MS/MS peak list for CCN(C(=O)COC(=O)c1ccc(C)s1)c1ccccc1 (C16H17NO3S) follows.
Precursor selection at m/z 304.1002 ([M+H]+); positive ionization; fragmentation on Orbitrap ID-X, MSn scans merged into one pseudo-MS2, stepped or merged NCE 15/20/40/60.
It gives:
+++ [above 30% of base peak]: 53.039, 125.005 [C6H5OS+], 183.011 [C8H7O3S+]
++ [5-30%]: 44.979, 97.011 [C5H5S+]
+ [below 5%]: 68.979
